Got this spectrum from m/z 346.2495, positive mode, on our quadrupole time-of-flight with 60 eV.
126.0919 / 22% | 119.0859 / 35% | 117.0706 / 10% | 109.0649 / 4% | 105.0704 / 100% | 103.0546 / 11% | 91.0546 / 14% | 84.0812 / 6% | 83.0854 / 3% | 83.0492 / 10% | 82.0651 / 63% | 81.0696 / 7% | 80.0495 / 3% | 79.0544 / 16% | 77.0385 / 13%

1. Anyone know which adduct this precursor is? [M+H]+
2. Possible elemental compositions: C20H31N3O2 (+1.7 ppm), C15H31F4N3O (+5.5 ppm), C13H28FN9O (+6.2 ppm), C17H35N3O2S (-8.0 ppm), C17H32F5N (-9.5 ppm); 15 CHNOPSFCl formulas within 10 ppm
3. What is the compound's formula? C20H31N3O2
4. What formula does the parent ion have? C20H32N3O2+
5. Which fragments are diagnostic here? 91.0546 = benzyl/tropylium; 84.0812 = tetrahydropyridinium (piperidine type); 77.0385 = phenyl
6. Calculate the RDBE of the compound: 7
7. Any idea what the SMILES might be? NC(=O)CC1CCN(C(=O)NC(c2ccccc2C)C(C)(C)C)CC1
